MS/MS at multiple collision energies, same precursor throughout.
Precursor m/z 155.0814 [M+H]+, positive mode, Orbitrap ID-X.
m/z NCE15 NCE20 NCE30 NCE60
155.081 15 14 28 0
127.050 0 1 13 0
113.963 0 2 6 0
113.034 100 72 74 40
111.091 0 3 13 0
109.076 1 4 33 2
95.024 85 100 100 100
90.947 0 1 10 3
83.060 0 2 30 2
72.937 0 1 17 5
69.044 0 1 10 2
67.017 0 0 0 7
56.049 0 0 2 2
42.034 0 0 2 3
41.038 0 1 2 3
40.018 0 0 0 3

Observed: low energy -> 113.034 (C4H5N2O2+) base peak; high energy -> 95.024 (C4H3N2O+) base peak.
1. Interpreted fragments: 127.050 C5H7N2O2+; 113.034 C4H5N2O2+; 111.091 C6H11N2+; 109.076 C6H9N2+; 95.024 C4H3N2O+; 83.060 C4H7N2+
2. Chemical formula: C7H10N2O2
3. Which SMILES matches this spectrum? c1(C(=O)O)ccnn1C(C)C
4. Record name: 1-isopropyl-1h-pyrazole-5-carboxylic acid
